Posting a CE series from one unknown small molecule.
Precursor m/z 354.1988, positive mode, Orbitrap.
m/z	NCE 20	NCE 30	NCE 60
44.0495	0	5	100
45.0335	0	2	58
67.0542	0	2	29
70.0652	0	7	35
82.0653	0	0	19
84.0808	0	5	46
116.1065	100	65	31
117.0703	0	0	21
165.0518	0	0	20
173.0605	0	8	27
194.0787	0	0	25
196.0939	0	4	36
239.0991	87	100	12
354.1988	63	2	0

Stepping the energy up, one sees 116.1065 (C6H14NO+) lose its lead to 44.0495 (C2H6N+).
Ionization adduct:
[M+H]+
Major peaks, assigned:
239.0991 C12H13F2N2O+; 196.0939 C11H12F2N+; 194.0787 C11H10F2N+; 165.0518 C10H7F2+; 116.1065 C6H14NO+; 84.0808 C5H10N+; 82.0653 C5H8N+; 70.0652 C4H8N+
So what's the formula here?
C18H25F2N3O2
Structure, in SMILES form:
COCC1CCN(C(=O)NC2CCN(C)C2c2ccc(F)c(F)c2)C1
